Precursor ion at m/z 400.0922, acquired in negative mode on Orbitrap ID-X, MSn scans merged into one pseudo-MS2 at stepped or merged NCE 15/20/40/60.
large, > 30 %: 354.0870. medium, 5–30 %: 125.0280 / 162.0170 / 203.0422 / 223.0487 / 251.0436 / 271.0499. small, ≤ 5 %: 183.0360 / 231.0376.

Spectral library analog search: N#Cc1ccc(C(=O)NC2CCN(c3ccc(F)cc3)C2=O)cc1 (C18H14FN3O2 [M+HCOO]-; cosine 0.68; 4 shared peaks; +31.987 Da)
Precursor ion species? [M+HCOO]-
Elemental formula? C16H13F4N3O2
Note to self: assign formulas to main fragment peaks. 354.0870 C16H12F4N3O2-; 271.0499 C12H7F4N2O-; 251.0436 C12H6F3N2O-; 223.0487 C11H6F3N2-; 162.0170 C6H3F3NO-; 125.0280 C6H4FNO-
Propose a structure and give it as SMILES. C1CC1(N)C(=O)Nc1ccc(Oc2ccc(C(F)(F)F)cn2)c(F)c1
